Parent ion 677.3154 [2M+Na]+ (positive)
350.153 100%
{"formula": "C20H22FNO2", "instrument": "Bruker timsTOF Pro 2", "collision_energy": "20/40/60 eV combined", "ccs": "255.8"}
